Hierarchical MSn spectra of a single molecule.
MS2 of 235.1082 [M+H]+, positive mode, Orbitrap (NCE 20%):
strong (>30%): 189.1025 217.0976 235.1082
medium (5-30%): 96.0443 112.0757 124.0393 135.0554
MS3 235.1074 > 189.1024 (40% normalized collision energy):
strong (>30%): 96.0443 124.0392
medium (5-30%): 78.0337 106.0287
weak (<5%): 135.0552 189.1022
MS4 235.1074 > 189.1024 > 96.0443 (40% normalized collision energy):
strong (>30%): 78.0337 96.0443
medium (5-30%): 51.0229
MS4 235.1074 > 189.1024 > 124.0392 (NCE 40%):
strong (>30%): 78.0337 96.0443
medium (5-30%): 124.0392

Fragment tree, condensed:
C12H15N2O3+ -(CH2O2)-> C11H13N2O+ -(C6H7N)-> C5H6NO+
Formula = C12H14N2O3
Smiles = O=C(O)C1CCN(C(=O)c2ccccn2)CC1
